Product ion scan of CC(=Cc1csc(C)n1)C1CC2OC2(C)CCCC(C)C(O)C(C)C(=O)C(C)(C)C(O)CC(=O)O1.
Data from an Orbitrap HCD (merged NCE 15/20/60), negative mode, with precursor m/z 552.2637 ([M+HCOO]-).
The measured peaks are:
44.9978=0.25; 68.9978=0.69; 99.0812=0.06; 336.1631=0.05; 378.1731=0.09; 406.1676=0.77; 506.2564=1.00; 552.2610=0.21
